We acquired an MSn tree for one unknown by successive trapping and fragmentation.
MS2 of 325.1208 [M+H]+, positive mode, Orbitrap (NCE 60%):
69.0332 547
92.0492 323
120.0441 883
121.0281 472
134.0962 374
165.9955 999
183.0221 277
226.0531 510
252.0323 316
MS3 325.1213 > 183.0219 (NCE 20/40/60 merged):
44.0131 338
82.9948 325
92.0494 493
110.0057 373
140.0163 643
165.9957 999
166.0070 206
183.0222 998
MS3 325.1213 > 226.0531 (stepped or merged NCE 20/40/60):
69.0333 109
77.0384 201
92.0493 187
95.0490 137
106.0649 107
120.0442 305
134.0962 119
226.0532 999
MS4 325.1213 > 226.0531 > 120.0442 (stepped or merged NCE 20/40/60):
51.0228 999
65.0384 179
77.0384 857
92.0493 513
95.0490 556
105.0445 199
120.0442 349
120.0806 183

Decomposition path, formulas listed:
C15H21N2O4S+ -(C8H14O2)-> C7H7N2O2S+
C15H21N2O4S+ -(C5H9NO)-> C10H12NO3S+ -(C3H6O2S)-> C7H6NO+
formula: C15H20N2O4S
smiles: O=C(NC(C)(C)C)c1ccc(N2C(=O)C(C)CS2(=O)=O)cc1
